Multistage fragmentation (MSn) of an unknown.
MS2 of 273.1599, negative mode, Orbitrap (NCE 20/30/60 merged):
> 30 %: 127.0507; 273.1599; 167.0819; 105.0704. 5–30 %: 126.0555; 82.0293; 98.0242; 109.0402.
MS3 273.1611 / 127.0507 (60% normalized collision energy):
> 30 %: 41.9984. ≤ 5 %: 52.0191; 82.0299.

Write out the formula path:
C16H21N2O2-, minus C11H14 gives C5H7N2O2-
Note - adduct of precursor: [M-H]-. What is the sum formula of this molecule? C16H22N2O2. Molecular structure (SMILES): Cc1ccccc1CC(C)(C)NC(=O)C1CCC(=O)N1. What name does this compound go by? N-[2-methyl-1-(2-methylphenyl)propan-2-yl]-5-oxopyrrolidine-2-carboxamide.
